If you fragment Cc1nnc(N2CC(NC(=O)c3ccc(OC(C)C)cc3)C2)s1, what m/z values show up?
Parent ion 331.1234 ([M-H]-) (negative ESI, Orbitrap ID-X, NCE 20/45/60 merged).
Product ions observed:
| peak_mz | int | Ion |
| ---: | ---: | ---: |
| 41.9980 | 5 | CNO- |
| 57.9751 | 31 |  |
| 67.0296 | 8 | C3H3N2- |
| 99.0016 | 23 | C3H3N2S- |
| 106.0418 | 24 |  |
| 114.0128 | 6 | C3H4N3S- |
| 140.0282 | 7 | C5H6N3S- |
| 141.0015 | 4 |  |
| 160.0397 | 9 | C9H6NO2- |
| 161.0476 | 8 |  |
| 168.0815 | 5 |  |
| 178.0872 | 5 | C10H12NO2- |
| 204.1024 | 9 | C12H14NO2- |
| 288.0685 | 6 | C13H12N4O2S- |
| 331.1227 | 100 | C16H19N4O2S- |
